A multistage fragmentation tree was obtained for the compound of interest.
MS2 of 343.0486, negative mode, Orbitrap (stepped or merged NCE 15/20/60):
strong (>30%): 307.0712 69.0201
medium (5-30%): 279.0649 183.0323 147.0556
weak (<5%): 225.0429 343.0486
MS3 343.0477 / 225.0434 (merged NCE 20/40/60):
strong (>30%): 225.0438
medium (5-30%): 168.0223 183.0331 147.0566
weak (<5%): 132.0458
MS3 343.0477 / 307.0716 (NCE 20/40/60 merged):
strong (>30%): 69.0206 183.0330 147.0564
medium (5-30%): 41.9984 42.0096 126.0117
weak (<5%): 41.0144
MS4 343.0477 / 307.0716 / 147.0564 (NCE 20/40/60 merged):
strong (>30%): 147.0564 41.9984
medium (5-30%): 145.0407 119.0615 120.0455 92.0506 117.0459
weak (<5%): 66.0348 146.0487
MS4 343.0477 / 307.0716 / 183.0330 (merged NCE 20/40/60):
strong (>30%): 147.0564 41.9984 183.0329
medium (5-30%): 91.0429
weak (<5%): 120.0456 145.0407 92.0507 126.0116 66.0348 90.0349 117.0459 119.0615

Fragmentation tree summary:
C12H13Cl2N6O2-, minus C2H3ClN4 gives C10H10ClN2O2-
C12H13Cl2N6O2-, minus ClH gives C12H12ClN6O2-, minus C4H5ClN4O gives C8H7N2O-
C12H13Cl2N6O2-, minus ClH gives C12H12ClN6O2-, minus C4H4N4O gives C8H8ClN2O-
Which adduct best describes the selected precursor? [M+Cl]-. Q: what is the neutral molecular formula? C12H13ClN6O2. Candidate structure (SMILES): CNC(=O)c1cc(NC(=O)CCn2cnnn2)ccc1Cl.
